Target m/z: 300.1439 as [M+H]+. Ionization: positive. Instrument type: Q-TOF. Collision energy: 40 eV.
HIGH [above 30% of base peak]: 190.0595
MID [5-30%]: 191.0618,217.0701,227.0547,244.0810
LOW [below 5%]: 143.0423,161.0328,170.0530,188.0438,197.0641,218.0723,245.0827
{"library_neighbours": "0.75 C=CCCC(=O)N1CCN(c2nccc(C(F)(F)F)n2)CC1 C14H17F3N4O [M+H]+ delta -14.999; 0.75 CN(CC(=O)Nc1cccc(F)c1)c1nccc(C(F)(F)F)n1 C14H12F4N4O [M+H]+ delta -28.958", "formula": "C13H16F3N5", "fragments": "244.0810 C9H9F3N5+, 227.0547 C9H6F3N4+", "groups": "pyrazole; pyrimidine; trifluoromethyl", "smiles": "Cc1cc(C(F)(F)F)nc(Nc2cnn(C(C)(C)C)c2)n1", "name": "N-(1-tert-butyl-1H-pyrazol-4-yl)-4-methyl-6-(trifluoromethyl)pyrimidin-2-amine"}
